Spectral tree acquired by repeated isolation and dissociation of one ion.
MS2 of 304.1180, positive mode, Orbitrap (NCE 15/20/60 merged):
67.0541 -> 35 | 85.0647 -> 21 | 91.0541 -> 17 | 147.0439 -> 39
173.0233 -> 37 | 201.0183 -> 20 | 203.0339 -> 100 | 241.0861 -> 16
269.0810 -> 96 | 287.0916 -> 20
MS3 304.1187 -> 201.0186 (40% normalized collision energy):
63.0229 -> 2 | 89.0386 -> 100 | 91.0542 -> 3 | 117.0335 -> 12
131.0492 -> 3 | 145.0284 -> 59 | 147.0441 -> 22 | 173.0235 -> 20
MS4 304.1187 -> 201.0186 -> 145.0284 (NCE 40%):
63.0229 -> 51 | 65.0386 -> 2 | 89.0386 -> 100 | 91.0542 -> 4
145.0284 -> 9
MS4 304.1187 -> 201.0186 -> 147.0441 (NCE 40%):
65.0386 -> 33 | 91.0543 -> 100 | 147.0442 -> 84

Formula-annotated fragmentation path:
C16H18NO5+ -(C5H13NO)-> C11H5O4+ -(C2O2)-> C9H5O2+
- State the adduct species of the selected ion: [M+NH4]+
- Predicted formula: C16H14O5
- Biosynthetic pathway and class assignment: Shikimates and Phenylpropanoids > Coumarins
- Identified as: Heraclenin
- Top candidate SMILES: CC1(C)OC1COc1c2occc2cc2ccc(=O)oc12
